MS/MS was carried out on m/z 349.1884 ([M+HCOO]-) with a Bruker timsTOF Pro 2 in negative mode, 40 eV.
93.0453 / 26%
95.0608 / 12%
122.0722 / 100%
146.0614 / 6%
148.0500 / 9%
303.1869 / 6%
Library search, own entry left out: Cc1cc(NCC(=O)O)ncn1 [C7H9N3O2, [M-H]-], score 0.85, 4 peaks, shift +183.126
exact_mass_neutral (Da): 304.1899
MolecularFormula: C16H24N4O2
What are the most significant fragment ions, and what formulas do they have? 122.0722 C6H8N3-, 95.0608 C5H7N2-, 93.0453 C5H5N2-
How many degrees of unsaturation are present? 7
Report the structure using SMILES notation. Cc1nccc(CNC(=O)NC2CCOCC23CCCC3)n1
Compound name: 1-[(2-methylpyrimidin-4-yl)methyl]-3-{7-oxaspiro[4.5]decan-10-yl}urea
